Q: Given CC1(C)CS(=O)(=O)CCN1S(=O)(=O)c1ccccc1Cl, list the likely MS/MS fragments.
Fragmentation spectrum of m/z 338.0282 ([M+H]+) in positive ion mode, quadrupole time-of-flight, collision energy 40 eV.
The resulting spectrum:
75.0235[4%]; 82.0661[10%]; 93.0339[3%]; 97.0892[4%]; 111.0002[100%]; 130.9716[12%]; 139.0065[24%]; 158.9674[15%]; 174.9626[59%]; 203.9882[8%]
CCS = 168.3
